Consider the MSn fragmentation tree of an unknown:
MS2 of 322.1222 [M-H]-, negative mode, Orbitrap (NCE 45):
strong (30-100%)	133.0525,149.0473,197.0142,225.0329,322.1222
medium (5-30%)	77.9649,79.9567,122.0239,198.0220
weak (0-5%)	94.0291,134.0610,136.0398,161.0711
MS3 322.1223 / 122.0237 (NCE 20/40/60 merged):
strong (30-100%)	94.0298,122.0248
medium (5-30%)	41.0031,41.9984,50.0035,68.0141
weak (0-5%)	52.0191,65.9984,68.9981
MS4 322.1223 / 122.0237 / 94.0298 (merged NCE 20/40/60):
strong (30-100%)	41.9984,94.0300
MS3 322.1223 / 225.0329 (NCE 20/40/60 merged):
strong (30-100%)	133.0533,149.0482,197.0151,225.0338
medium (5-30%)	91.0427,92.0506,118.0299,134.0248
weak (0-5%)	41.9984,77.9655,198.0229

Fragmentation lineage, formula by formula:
C15H20N3O3S-, minus C6H11N gives C9H9N2O3S-
{"formula": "C15H21N3O3S", "smiles": "CC(=O)Nc1ccc(S(=O)(=O)N2CC(N3CCCC3)C2)cc1"}
